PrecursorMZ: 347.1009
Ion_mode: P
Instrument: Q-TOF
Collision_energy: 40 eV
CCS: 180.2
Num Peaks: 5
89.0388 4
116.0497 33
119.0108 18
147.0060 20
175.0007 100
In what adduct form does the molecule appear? [M+H]+
Give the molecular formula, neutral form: C18H13F3N2O2
Tentative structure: N#Cc1ccc(CN(C(=O)c2cc(F)c(F)c(O)c2F)C2CC2)cc1
Identify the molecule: N-[(4-cyanophenyl)methyl]-N-cyclopropyl-2,4,5-trifluoro-3-hydroxybenzamide
